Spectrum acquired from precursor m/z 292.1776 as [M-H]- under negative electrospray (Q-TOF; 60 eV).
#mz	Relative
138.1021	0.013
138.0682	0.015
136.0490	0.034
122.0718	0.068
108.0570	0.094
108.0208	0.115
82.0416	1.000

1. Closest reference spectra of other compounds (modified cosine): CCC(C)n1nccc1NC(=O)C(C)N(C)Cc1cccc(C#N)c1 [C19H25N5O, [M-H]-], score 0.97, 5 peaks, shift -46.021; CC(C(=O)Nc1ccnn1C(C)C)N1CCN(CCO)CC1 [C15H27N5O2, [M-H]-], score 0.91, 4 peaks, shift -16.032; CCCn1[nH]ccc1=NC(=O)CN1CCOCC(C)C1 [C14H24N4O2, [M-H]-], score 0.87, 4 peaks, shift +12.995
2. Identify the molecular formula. C14H23N5O2
3. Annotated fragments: 122.0718 C6H8N3-, 108.0570 C5H6N3-, 108.0208 C4H2N3O-, 82.0416 C3H4N3-
4. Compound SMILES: C(=O)(Nc1ccnn1C(C)CC)C(C)N1CCNC(=O)C1
5. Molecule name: N-[1-(butan-2-yl)-1H-pyrazol-5-yl]-2-(3-oxopiperazin-1-yl)propanamide
